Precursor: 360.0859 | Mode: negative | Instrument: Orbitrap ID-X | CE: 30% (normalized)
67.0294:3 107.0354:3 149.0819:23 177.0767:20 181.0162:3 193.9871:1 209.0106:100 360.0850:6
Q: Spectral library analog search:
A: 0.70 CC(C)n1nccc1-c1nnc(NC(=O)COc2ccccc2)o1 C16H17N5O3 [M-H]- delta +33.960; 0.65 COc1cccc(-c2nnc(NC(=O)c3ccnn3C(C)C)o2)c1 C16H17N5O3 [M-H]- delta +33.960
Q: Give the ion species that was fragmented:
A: [M-H]-
Q: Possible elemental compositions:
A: C12H14F3N7OS (-0.2 ppm), C12H20ClF3N3O2P (-0.6 ppm), C16H16ClN5O3 (-2.7 ppm), C22H13F2NO2 (+4.8 ppm); 54 CHNOPSFCl formulas within 5 ppm
Q: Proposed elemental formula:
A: C16H16ClN5O3
Q: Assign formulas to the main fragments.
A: 177.0767 C8H9N4O-, 149.0819 C7H9N4-, 107.0354 C4H3N4-
Q: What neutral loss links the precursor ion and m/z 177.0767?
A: C8H6ClNO2
Q: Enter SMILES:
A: COc1ccc(Cl)cc1C(=O)Nc1nnc(-c2ccnn2C(C)C)o1
